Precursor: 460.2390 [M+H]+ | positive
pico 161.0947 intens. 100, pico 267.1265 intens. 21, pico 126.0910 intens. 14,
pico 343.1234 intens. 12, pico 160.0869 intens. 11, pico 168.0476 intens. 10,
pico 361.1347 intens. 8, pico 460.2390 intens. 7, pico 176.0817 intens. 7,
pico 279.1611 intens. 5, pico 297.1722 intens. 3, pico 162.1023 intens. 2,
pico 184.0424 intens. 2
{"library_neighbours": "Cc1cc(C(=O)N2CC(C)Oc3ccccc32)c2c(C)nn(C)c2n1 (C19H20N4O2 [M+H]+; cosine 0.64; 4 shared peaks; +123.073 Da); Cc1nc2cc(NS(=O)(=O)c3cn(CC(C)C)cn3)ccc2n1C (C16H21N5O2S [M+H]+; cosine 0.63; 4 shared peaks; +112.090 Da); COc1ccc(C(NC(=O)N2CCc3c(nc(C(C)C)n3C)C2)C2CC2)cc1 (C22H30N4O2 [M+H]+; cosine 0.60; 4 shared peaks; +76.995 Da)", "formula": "C23H33N5O3S", "groups": "amide; sulfonamide; pyridine; piperidine; piperazine", "smiles": "Cc1c(C(=O)N2CCC(C)CC2)c(S(=O)(=O)N2CCN(c3ccccn3)CC2)c(C)n1C", "name": "1-(PYRIDIN-2-YL)-4-{[1,2,5-TRIMETHYL-4-(4-METHYLPIPERIDINE-1-CARBONYL)-1H-PYRROL-3-YL]SULFONYL}PIPERAZINE", "instrument": "Orbitrap ID-X", "collision_energy": "NCE 30"}
